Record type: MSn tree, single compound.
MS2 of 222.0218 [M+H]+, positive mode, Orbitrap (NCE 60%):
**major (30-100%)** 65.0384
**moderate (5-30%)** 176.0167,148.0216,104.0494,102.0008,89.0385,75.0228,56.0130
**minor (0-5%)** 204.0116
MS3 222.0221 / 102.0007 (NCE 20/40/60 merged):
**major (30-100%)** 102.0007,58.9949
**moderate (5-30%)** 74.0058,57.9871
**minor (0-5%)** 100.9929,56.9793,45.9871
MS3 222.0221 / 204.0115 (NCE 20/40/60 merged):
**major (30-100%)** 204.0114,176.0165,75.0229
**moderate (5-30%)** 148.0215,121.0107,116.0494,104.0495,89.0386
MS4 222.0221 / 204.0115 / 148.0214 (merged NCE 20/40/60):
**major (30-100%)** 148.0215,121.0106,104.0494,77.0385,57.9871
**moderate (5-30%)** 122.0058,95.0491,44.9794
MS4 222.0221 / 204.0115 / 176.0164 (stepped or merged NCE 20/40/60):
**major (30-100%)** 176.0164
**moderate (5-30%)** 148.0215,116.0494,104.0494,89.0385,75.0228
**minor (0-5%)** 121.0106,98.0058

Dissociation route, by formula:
C10H8NO3S+, minus C7H4O2 gives C3H4NOS+
C10H8NO3S+, minus H2O gives C10H6NO2S+, minus C2O2 gives C8H6NS+
C10H8NO3S+, minus H2O gives C10H6NO2S+, minus CO gives C9H6NOS+
1. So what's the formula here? C10H7NO3S
2. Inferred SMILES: O=C(O)c1cccc(Oc2nccs2)c1
3. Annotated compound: 3-(1,3-thiazol-2-yloxy)benzoic acid
